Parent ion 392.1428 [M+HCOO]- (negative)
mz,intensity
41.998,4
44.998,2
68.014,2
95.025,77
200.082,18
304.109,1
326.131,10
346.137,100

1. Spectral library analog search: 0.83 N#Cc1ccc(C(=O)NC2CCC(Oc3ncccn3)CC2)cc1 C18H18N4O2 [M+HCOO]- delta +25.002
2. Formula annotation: C18H19F2N3O2
3. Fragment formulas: 346.137 C18H18F2N3O2-; 200.082 C11H10N3O-; 95.025 C4H3N2O-
4. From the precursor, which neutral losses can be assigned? CH2O2 (formic acid from the adduct) to 346.137
5. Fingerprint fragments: 41.998 = cyanate
6. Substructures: amide; benzene ring; pyrimidine
7. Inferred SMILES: O=C(Nc1cccc(Cn2cccnc2=O)c1)C1CCCC(F)(F)C1
8. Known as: 3,3-difluoro-N-{3-[(2-oxo-1,2-dihydropyrimidin-1-yl)methyl]phenyl}cyclohexane-1-carboxamide
9. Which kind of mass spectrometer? Orbitrap ID-X, MSn scans merged into one pseudo-MS2
10. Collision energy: merged NCE 15/20/40/60
